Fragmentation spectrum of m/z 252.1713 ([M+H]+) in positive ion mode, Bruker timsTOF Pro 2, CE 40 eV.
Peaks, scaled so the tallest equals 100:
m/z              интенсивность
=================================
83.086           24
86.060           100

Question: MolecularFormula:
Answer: C13H21N3O2
Question: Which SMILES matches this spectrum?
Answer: Cc1noc(C)c1N(C)C(=O)NC1CCCCC1
Question: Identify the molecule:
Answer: 1-cyclohexyl-3-(3,5-dimethyl-1,2-oxazol-4-yl)-3-methylurea
